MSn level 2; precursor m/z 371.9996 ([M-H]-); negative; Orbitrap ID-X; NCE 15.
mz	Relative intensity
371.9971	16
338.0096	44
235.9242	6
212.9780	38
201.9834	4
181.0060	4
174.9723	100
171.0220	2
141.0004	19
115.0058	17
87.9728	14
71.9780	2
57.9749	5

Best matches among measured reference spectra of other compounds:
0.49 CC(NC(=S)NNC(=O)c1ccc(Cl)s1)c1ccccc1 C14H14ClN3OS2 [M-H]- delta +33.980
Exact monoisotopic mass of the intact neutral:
373.0070
Formula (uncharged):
C12H12ClN5O3S2
Precursor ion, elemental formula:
C12H11ClN5O3S2-
Substructures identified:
amide, sulfonamide, benzene ring, pyrazole, aryl chloride
Annotation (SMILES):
c1(Cl)cnn(C)c1C(=O)NC(=S)NNS(=O)(=O)c1ccccc1
